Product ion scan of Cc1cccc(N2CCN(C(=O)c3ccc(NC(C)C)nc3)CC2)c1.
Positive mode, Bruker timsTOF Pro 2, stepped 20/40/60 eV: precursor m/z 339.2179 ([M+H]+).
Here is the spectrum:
121.040 = 100 = C6H5N2O+, 339.219 = 84 = C20H27N4O+, 163.087 = 38 = C9H11N2O+, 123.056 = 14 = C6H7N2O+, 93.045 = 14 = C5H5N2+, 66.034 = 5 = C4H4N+, 297.171 = 4 = C17H21N4O+, 239.118 = 4, 78.034 = 3 = C5H4N+, 175.123 = 3 = C11H15N2+, 106.029 = 3 = C6H4NO+, 70.029 = 3 = C3H4NO+, 146.096 = 2 = C10H12N+, 118.066 = 2 = C8H8N+
